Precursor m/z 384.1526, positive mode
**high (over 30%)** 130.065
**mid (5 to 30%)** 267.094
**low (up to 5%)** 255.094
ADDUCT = [M+H]+
FORMULA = C21H19F2N3O2
RDBE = 13
SMILES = CN(Cc1cc2ccccc2[nH]1)C(=O)C1CC(=O)N(c2c(F)cccc2F)C1
INSTRUMENT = Orbitrap ID-X
COLLISION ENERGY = NCE 15%
